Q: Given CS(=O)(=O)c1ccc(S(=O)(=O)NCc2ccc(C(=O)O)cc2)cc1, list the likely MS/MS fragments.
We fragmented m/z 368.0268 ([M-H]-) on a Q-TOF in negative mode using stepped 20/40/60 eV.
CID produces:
63.964	11	O2S-
90.048	13	C7H6-
91.043	3
106.043	3	C7H6O-
107.038	5
154.010	31	C7H6O2S-
155.009	15
169.021	32	C7H7NO2S-
233.991	8	C7H8NO4S2-
260.076	40
320.058	3
368.028	100	C15H14NO6S2-
CCS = 172.8
